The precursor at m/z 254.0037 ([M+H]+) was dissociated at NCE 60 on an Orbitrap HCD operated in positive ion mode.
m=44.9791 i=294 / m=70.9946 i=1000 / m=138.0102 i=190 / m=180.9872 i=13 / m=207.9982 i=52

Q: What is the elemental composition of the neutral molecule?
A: C11H8ClNO2S
Q: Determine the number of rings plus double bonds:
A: 8
Q: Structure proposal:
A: O=C(O)Cc1csc(-c2ccccc2Cl)n1
